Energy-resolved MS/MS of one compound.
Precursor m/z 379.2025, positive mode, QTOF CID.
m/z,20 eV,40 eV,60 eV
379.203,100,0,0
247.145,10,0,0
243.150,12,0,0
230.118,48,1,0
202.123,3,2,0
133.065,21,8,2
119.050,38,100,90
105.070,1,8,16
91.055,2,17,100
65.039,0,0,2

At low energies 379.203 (C23H27N2O3+) dominates the spectrum; 91.055 (C7H7+) does so at high energies.
Adduct: [M+H]+
Fragments: 243.150 C15H19N2O+; 230.118 C14H16NO2+; 133.065 C9H9O+; 119.050 C8H7O+; 105.070 C8H9+; 91.055 C7H7+
Formula: C23H26N2O3
Smiles: Cc1ccc(C(=O)N2CCCC(C(=O)NCc3ccc4c(c3)COC4)C2)cc1
